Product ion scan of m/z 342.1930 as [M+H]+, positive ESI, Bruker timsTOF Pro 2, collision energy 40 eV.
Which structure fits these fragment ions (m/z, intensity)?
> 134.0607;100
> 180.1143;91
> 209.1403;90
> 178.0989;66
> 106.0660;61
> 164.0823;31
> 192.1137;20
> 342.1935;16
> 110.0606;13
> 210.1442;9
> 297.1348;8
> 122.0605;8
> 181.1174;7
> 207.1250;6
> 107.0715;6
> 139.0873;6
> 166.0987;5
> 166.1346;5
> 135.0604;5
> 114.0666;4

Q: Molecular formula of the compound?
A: C18H23N5O2
Q: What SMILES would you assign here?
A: Cc1ccncc1CC(=O)N1CCC(c2cc(O)nc(N(C)C)n2)C1
